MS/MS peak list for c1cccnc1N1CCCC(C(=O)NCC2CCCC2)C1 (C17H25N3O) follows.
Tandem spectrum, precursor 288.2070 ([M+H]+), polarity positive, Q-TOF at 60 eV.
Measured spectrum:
mz[78.0339] = 69
mz[80.0492] = 6
mz[94.0653] = 8
mz[95.0604] = 11
mz[96.0447] = 17
mz[106.0658] = 6
mz[107.0609] = 52
mz[116.0496] = 13
mz[119.0610] = 31
mz[121.0765] = 35
mz[131.0606] = 7
mz[132.0685] = 14
mz[133.0767] = 100
mz[159.0928] = 7
mz[161.1082] = 52
mz[171.0919] = 8
CCS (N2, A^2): 171.5
